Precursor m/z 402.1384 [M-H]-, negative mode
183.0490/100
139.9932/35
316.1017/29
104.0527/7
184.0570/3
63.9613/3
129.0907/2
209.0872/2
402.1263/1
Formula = C21H25NO5S
Name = 3-{N-benzyl-1-[4-(propane-2-sulfonyl)phenyl]formamido}-2-methylpropanoic acid
Smiles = CC(CN(Cc1ccccc1)C(=O)c1ccc(S(=O)(=O)C(C)C)cc1)C(=O)O
Instrument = Bruker timsTOF Pro 2
Collision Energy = 40 eV
Ccs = 204.6
